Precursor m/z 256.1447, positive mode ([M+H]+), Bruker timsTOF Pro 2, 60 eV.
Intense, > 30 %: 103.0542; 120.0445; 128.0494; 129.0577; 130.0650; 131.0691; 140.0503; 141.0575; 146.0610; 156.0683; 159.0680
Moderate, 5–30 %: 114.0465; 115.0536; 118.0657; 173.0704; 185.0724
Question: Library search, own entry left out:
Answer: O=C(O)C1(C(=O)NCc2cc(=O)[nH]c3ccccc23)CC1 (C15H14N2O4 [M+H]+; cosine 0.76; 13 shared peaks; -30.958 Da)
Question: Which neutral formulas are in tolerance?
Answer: C15H17N3O (+1.0 ppm), C10H17F4N3 (+6.1 ppm), C8H14FN9 (+7.1 ppm); 11 CHNOPSFCl formulas within 10 ppm
Question: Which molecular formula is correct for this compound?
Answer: C15H17N3O
Question: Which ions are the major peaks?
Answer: 141.0575 C10H7N+, 130.0650 C9H8N+, 129.0577 C9H7N+
Question: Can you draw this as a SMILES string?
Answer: CCC1CN(Cc2cncnc2)c2ccccc2O1
